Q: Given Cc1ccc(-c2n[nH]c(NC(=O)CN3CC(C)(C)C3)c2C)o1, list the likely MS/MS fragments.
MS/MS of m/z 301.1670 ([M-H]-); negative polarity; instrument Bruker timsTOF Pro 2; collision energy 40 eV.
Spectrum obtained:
strong (>30%): 202.062 [C10H8N3O2-] 176.083 [C9H10N3O-]
medium (5-30%): 134.072 [C7H8N3-] 160.052 [C8H6N3O-] 245.104 [C12H13N4O2-] 132.056 [C7H6N3-] 148.088 [C8H10N3-]
weak (<5%): 158.035 [C8H4N3O-] 174.068 [C9H8N3O-]
Ion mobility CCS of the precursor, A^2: 183.2
